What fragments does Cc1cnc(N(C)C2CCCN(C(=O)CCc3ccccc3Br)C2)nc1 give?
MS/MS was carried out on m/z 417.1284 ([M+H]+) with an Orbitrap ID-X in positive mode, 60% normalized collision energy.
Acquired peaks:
      m/e INTENSITY
-------------------
   84.080       999
  182.980        85
   56.049        77
  148.087        48
  124.087        38
  104.062        23
